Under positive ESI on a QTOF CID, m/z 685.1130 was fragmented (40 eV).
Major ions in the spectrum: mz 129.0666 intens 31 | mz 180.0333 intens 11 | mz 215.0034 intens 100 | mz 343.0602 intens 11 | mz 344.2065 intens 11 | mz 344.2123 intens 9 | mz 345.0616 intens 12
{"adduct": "[2M+H]+", "neutral_mass": "342.0538", "fragments": "215.0034 C10H9Cl2O+; 129.0666 C5H9N2O2+", "formula": "C15H16Cl2N2O3", "rdbe": "8", "groups": "amide; lactam; benzene ring; aryl chloride", "smiles": "C1CC(=O)NC1C(=O)NC1CCCOc2c1ccc(Cl)c2Cl"}
